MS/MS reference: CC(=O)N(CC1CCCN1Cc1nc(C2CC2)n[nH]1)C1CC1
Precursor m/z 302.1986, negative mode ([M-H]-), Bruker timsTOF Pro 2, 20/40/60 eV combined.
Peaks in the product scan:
peak 260.188 100
peak 302.198 100
peak 121.064 60
peak 232.155 13
Collision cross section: 177.2
